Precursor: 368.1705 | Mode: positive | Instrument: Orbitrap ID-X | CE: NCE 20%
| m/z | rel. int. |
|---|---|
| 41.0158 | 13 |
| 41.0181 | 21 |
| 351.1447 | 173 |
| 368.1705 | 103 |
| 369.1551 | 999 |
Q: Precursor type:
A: [M+H]+
Q: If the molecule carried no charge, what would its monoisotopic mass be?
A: 367.1644
Q: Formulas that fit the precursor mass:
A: C11H25N7O5S (-1.5 ppm), C19H21N5O3 (-3.3 ppm), C11H23ClFN9O2 (-4.1 ppm), C17H28F3NS2 (+4.6 ppm); 30 CHNOPSFCl formulas within 5 ppm
Q: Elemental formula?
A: C19H21N5O3
Q: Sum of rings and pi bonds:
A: 12
Q: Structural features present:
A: amide, furan, imidazole, pyrimidine
Q: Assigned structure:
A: CC1CCCCCN1C(=O)c1cc(-c2ccco2)n2cnc(C(N)=O)c2n1
